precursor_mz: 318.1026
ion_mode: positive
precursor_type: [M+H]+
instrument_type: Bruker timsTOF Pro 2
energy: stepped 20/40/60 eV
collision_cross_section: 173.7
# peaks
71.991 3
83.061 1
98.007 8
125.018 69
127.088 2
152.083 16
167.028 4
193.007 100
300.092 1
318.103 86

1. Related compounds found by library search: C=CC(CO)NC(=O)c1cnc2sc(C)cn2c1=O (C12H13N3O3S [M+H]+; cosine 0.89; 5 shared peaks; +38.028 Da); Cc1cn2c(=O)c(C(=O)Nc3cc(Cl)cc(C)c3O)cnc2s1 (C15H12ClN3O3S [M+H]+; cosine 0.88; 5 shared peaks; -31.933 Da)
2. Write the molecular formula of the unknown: C14H15N5O2S
3. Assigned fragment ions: 193.007 C8H5N2O2S+; 152.083 C7H10N3O+; 125.018 C5H5N2S+
4. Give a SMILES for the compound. Cc1cn2c(=O)c(C(=O)Nc3c(C)c(C)nn3C)cnc2s1
5. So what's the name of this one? 2-methyl-5-oxo-N-(1,3,4-trimethyl-1H-pyrazol-5-yl)-5H-[1,3]thiazolo[3,2-a]pyrimidine-6-carboxamide
